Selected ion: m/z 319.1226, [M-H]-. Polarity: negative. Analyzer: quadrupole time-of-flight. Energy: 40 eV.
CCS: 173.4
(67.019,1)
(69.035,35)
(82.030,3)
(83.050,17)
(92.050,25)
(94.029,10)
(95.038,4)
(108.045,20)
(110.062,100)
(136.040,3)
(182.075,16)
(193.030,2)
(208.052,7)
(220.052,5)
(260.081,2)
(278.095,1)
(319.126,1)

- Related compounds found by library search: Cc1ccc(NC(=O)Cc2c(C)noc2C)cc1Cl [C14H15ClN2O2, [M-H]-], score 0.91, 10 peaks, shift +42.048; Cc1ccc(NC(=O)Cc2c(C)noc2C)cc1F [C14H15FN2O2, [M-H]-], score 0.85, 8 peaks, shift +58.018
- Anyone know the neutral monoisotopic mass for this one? 320.1292
- Possible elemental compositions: C8H23ClFN6O2P (+1.9 ppm), C17H21ClN2O2 (+2.3 ppm), C15H20N4O2S (-2.6 ppm), C18H16N4O2 (+8.0 ppm), C20H17FN2O (-8.2 ppm); 49 CHNOPSFCl formulas within 10 ppm
- Based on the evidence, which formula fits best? C17H21ClN2O2
- Please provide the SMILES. CCc1ccc(Cl)c(CC)c1NC(=O)Cc1c(C)noc1C
